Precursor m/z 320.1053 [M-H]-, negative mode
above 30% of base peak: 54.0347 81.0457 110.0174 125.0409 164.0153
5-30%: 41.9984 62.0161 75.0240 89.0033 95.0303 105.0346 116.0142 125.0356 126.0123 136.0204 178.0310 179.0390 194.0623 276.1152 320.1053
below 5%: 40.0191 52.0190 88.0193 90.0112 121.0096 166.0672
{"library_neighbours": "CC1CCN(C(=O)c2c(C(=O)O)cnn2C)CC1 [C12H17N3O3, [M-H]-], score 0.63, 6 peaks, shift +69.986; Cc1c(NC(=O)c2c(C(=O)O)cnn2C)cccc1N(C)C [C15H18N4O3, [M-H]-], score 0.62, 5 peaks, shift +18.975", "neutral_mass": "321.1125", "candidate_formulas": "C15H16FN3O4 (+0.3 ppm), C10H17ClFN7O2 (+3.0 ppm), C18H15F4N (-4.6 ppm); 27 CHNOPSFCl formulas within 5 ppm", "formula": "C15H16FN3O4", "fragments": "276.1152 C14H15FN3O2-; 125.0409 C7H6FO-; 110.0174 C6H3FO-; 81.0457 C4H5N2-; 54.0347 C3H4N-", "diagnostic_ions": "41.9984 = cyanate", "smiles": "COc1ccc(C(C)NC(=O)c2c(C(=O)O)cnn2C)cc1F", "instrument": "Orbitrap ID-X, MSn scans merged into one pseudo-MS2", "collision_energy": "stepped or merged NCE 20/30/40/60"}
